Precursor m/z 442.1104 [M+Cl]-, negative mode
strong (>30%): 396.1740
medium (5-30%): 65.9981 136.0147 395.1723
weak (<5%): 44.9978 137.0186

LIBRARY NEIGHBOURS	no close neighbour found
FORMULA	C18H19F2N5O4
SMILES	COc1cc(OC)c(F)c(COc2cnc(Nc3cnn(CCO)c3)nc2)c1F
INSTRUMENT	Orbitrap ID-X
COLLISION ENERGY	NCE 15/20/60 merged
